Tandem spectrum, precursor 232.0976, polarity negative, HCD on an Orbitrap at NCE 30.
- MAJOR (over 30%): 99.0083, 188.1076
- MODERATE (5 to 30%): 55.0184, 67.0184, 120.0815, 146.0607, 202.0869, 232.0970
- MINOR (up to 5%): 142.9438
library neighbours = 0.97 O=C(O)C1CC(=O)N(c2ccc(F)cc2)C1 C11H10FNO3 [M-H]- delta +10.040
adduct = [M-H]-
formula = C13H15NO3
precursor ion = C13H14NO3-
smiles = Cc1cccc(N2CC(C(=O)O)CC2=O)c1C
